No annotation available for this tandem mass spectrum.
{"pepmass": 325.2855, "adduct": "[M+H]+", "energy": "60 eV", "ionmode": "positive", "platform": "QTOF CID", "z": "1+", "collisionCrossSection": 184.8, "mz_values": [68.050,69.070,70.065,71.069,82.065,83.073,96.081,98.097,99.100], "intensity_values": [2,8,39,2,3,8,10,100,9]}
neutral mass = 324.2777
precursor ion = C19H37N2O2+
fragments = 98.097 C6H12N+; 96.081 C6H10N+; 83.073 C5H9N+; 70.065 C4H8N+; 69.070 C5H9+
formula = C19H36N2O2
rdbe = 3
groups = amide; alcohol; tertiary amine; piperidine
smiles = CC(C(=O)N(CC(O)CC(C)(C)C)C1CCN(C)CC1)C1CC1
